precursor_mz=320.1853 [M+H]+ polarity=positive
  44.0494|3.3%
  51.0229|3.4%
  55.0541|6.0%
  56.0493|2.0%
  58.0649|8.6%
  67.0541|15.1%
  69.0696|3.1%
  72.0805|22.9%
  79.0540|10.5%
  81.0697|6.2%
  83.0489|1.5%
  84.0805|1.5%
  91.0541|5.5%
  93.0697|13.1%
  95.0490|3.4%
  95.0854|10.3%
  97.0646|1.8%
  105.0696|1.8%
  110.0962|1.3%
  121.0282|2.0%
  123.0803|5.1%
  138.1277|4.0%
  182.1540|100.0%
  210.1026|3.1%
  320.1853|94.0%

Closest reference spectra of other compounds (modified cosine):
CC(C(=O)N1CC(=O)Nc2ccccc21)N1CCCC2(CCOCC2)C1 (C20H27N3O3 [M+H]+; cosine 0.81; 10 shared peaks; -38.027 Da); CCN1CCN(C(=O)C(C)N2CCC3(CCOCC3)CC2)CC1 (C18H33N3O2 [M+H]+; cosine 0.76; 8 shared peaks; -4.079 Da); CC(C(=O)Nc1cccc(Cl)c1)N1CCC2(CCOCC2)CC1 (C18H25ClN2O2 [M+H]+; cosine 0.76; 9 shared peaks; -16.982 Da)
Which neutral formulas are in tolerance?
C16H27F2NOS (-0.4 ppm), C18H25NO4 (-1.0 ppm), C15H26FNO5 (-4.6 ppm); 12 CHNOPSFCl formulas within 5 ppm
Neutral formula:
C18H25NO4
Assigned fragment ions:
182.1540 C11H20NO+, 93.0697 C7H9+, 79.0540 C6H7+, 72.0805 C4H10N+, 67.0541 C5H7+
Canonical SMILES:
C(CN1CCCC2(CCOCC2)C1)Oc1ccccc1C(=O)O
Which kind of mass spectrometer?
Orbitrap ID-X, MSn scans merged into one pseudo-MS2
Which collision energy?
NCE 20/40/45/60 merged
